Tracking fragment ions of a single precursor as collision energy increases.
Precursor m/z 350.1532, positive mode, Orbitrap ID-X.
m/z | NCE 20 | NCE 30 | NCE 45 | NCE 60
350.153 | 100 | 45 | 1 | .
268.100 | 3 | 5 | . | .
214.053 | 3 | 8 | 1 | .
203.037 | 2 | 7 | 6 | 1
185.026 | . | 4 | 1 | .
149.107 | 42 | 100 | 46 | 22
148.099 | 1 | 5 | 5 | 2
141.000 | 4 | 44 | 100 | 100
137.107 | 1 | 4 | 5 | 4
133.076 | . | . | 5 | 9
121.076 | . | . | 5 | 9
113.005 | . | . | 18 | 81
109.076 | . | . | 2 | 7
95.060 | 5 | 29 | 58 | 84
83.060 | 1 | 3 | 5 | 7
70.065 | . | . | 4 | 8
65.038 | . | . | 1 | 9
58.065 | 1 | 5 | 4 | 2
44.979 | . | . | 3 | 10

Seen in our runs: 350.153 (C17H24N3O3S+) tops the low-energy scan, 141.000 (C6H5O2S+) tops the high-energy scan.
1. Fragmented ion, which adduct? [M+H]+
2. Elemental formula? C17H23N3O3S
3. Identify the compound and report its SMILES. c1(S(=O)(=O)N2CCCC(c3cnn(C)c3)C2)ccccc1OCC
